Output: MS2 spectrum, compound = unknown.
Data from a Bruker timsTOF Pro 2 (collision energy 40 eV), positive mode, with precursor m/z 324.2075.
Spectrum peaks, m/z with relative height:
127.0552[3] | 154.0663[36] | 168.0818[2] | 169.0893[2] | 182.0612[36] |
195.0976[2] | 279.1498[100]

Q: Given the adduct [M+H]+, what is the neutral mass? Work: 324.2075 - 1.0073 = 323.2002 Da.
Considering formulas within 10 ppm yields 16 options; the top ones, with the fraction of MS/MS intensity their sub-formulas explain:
C12H27ClFN7 +0.5 ppm, 75%
C20H25N3O +1.4 ppm, 99%
C10H23F2N9O +2.7 ppm, 96%
C12H29N5O3S +3.4 ppm, 57%
C13H22FN9 +6.2 ppm, 58%
We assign C20H25N3O, which fits the MS/MS peaks best (+1.4 ppm; RDBE = 10).
Annotated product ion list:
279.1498 C18H19N2O+, loss of dimethylamine or ethylamine (C2H7N)
182.0612 C12H8NO+, loss of C8H18N2
154.0663 C11H8N+, loss of C9H18N2O
ID: c1(-c2cncc(C(=O)N3CCCCC3CN(C)C)c2)ccccc1  FORMULA: C20H25N3O
